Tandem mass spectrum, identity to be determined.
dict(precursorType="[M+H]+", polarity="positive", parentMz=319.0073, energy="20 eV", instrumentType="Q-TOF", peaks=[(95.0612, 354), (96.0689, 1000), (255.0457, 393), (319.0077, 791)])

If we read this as [M+H]+, the neutral should be 319.0073 - 1.0073 = 318.0000 Da.
Mass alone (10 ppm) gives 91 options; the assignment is C12H12Cl2N2O2S, error +1.2 ppm, RDBE 7.
Given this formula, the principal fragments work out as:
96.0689 C5H8N2+, loss of C7H5Cl2O2S
95.0612 C5H7N2+, loss of C7H6Cl2O2S
Substructures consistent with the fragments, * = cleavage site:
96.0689 *Cc1ccnn1C
95.0612 *Cc1ccnn1C
Thus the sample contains 5-{[(2,6-dichlorophenyl)methanesulfonyl]methyl}-1-methyl-1H-pyrazole (C12H12Cl2N2O2S), drawn as Cn1nccc1CS(=O)(=O)Cc1c(Cl)cccc1Cl.
